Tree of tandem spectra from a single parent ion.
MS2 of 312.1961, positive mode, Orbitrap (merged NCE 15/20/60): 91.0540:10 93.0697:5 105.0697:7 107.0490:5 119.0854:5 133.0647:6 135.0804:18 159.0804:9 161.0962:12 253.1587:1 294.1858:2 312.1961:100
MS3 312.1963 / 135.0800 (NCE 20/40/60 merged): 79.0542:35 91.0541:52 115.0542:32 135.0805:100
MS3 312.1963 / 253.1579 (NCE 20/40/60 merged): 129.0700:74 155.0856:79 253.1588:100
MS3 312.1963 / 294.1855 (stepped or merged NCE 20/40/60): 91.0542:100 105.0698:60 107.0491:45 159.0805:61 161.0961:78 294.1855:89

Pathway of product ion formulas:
C20H26NO2+, minus C11H15NO gives C9H11O+
C20H26NO2+, minus C2H5NO gives C18H21O+
C20H26NO2+, minus H2O gives C20H24NO+
Adduct: [M+H]+
Formula: C20H25NO2
Class: Oxosteroids
Smiles: CC12CCC3=C4CCC(=O)C=C4CCC3C1CCC2(O)CC#N
Name: Dienogest
